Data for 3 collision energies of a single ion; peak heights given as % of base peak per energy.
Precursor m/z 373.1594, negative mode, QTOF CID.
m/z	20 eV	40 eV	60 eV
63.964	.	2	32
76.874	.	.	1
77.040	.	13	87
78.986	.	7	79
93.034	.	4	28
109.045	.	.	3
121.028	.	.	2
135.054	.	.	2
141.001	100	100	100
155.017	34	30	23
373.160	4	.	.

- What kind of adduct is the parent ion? [M-H]-
- Propose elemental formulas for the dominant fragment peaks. 155.017 C7H7O2S-; 141.001 C6H5O2S-; 78.986 CH3O2S-; 77.040 C6H5-; 63.964 O2S-
- Which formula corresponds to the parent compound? C20H26N2O3S
- Assigned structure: CCC(CS(=O)(=O)c1ccccc1)NC(=O)c1cccn1C1CCCC1
